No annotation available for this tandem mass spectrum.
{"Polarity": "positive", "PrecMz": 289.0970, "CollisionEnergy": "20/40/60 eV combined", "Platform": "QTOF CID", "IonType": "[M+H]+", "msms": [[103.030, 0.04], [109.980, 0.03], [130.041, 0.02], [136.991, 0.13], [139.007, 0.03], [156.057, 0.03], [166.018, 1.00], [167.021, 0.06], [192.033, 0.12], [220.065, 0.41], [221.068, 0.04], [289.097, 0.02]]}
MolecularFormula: C13H13ClN6
Anyone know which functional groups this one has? aniline nitrogen, nitrile, pyridine, piperidine, aryl chloride
Can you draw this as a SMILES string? N#Cc1cnc(N2CCC(n3cncn3)CC2)c(Cl)c1
Q: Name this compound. 5-chloro-6-[4-(1H-1,2,4-triazol-1-yl)piperidin-1-yl]pyridine-3-carbonitrile
